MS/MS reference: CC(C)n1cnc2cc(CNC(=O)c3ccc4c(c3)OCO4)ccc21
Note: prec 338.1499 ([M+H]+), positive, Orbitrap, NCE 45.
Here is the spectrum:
119.060 4
131.060 100
149.023 4
166.049 3
173.107 7
296.103 65
338.150 6
